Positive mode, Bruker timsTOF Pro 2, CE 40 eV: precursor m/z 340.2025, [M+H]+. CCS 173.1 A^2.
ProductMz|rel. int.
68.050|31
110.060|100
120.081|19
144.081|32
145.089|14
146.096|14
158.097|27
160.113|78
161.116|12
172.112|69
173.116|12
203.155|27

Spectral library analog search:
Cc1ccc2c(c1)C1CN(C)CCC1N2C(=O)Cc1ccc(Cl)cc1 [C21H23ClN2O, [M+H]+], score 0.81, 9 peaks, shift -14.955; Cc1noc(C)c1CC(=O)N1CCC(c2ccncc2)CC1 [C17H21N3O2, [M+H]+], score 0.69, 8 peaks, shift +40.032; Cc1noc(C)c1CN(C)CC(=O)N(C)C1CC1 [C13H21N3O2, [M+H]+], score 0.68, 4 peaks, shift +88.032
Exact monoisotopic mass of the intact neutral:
339.1947
Write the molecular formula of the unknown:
C20H25N3O2
Major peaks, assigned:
203.155 C13H19N2+, 172.112 C12H14N+, 160.113 C11H14N+, 158.097 C11H12N+, 144.081 C10H10N+, 120.081 C8H10N+, 110.060 C6H8NO+, 68.050 C4H6N+
What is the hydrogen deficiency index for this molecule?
10
Structure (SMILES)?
Cc1ccc2c(c1)C1CN(C)CCC1N2C(=O)Cc1c(C)noc1C
